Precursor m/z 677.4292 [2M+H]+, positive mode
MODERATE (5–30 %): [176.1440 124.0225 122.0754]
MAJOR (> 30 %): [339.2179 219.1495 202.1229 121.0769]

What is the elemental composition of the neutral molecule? C20H26N4O. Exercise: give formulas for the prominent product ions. 339.2179 C20H27N4O+; 219.1495 C13H19N2O+; 202.1229 C13H16NO+; 176.1440 C12H18N+; 121.0769 C7H9N2+. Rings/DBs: 10. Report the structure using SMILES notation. O=C(NC1CCc2cn[nH]c2C1)c1ccc(N2CCCCCC2)cc1. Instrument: Bruker timsTOF Pro 2. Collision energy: 60 eV. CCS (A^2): 259.1.
